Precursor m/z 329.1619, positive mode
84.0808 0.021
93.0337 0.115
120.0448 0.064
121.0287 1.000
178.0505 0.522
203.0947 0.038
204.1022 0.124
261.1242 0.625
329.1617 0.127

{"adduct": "[M+H]+", "candidate_formulas": "C15H25N2O4P (-1.7 ppm), C17H20N4O3 (+3.3 ppm), C10H17FN10O2 (+8.0 ppm), C14H22ClFN6 (-9.8 ppm); 43 CHNOPSFCl formulas within 10 ppm", "formula": "C17H20N4O3", "smiles": "NC(=O)COc1ccc(C(=O)N2CCCC2Cn2cccn2)cc1", "instrument": "Bruker timsTOF Pro 2", "collision_energy": "20/40/60 eV combined", "ccs": "184.1"}
